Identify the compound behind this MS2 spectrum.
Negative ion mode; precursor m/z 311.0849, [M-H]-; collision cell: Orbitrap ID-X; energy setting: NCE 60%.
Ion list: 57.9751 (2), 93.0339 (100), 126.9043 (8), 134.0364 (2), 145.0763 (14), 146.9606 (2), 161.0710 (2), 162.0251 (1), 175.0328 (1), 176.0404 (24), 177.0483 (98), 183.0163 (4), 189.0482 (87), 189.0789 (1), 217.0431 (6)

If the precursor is [M-H]-, then M = 311.0849 + 1.0073 = 312.0922 Da.
Of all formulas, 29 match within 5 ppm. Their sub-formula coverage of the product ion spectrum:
C10H13FN8OS +1.5 ppm, 96%
C17H16N2O2S -3.4 ppm, 96%
C11H15F3N2O5 -3.6 ppm, 91%
C8H18FN6O2PS -3.8 ppm, 96%
Rather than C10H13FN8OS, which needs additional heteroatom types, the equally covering C17H16N2O2S is selected (-3.4 ppm, RDBE 11).
Major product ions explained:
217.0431 C11H9N2OS-, loss of C6H6O
189.0482 C10H9N2S-, loss of C7H6O2
177.0483 C9H9N2S-, loss of C8H6O2
176.0404 C9H8N2S-, loss of C8H7O2
145.0763 C9H9N2-, loss of C8H6O2S
93.0339 C6H5O-, loss of C11H10N2OS
Possible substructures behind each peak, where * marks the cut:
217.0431 *C(=O)CSc1nc2cc(C)c(C)cc2[nH]1
189.0482 *CSc1nc2cc(C)c(C)cc2[nH]1
177.0483 *Sc1nc2cc(C)c(C)cc2[nH]1
176.0404 *Sc1nc2cc(C)c(C)cc2[nH]1
The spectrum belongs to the C17H16N2O2S compound c1(SCC(=O)c2ccc(O)cc2)nc2cc(C)c(C)cc2[nH]1.
